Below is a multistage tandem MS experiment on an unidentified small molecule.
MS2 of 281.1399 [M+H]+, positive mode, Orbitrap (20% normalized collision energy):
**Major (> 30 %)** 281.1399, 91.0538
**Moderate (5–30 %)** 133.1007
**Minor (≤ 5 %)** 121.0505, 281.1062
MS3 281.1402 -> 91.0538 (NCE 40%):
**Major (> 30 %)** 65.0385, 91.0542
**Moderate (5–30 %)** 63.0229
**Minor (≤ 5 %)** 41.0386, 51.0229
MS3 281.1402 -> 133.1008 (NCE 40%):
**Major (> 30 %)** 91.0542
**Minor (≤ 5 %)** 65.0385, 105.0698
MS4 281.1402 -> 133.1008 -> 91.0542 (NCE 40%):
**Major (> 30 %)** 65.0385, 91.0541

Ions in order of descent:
C16H17N4O+ -(C9H10N4O)-> C7H7+
C16H17N4O+ -(C6H4N4O)-> C10H13+ -(C3H6)-> C7H7+
formula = C16H16N4O
smiles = CCC(Cc1ccccc1)c1nc(-c2ncccn2)no1
